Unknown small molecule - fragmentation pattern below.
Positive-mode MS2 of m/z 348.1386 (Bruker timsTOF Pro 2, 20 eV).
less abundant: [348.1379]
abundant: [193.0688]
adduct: [M+H]+
neutral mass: 347.1304
precursor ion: C17H22N3O3S+
fragments: 193.0688 C11H13OS+
formula: C17H21N3O3S
rdbe: 9
groups: amide, morpholine, thiophene
smiles: O=C(c1csc(C2CCCCC2)c1)N1CCOCC1c1ncon1
name: 4-(5-cyclohexylthiophene-3-carbonyl)-3-(1,2,4-oxadiazol-3-yl)morpholine
